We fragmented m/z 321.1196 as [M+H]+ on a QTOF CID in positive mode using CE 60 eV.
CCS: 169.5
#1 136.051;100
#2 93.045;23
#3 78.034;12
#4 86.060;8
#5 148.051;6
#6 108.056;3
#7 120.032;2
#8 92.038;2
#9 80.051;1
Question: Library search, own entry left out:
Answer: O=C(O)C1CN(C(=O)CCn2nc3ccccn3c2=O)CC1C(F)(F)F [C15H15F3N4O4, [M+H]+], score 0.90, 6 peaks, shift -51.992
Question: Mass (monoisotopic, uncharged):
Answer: 320.1121
Question: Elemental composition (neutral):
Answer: C14H16N4O5
Question: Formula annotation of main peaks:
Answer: 148.051 C7H6N3O+, 136.051 C6H6N3O+, 86.060 C4H8NO+, 78.034 C5H4N+
Question: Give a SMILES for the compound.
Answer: O=C(O)C1COCCN1C(=O)CCn1nc2ccccn2c1=O
